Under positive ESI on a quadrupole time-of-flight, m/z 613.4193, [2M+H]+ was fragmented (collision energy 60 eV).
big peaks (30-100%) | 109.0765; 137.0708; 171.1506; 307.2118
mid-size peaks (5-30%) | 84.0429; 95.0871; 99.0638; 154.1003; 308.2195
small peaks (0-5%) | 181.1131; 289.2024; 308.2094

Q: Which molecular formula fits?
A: C16H26N4O2
Q: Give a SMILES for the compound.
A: Cc1n[nH]c(C)c1CC(=O)NC1CCC(=O)NC1C(C)(C)C
